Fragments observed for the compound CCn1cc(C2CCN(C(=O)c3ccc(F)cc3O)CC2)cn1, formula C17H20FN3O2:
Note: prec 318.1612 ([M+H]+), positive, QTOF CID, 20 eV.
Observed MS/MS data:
m/z: 180.1502 318.1615 139.0197
norm. int.: 100 62 7
annotation: - [C17H21FN3O2+] [C7H4FO2+]
CCS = 169.5
